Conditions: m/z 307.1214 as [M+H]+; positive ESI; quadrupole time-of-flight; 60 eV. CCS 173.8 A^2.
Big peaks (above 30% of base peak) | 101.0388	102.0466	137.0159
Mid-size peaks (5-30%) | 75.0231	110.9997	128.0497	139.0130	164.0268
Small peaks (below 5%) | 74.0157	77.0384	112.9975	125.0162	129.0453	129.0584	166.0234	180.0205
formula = C16H19ClN2O2
smiles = N(CCO)(Cc1coc(-c2cccc(Cl)c2)n1)CC1CC1
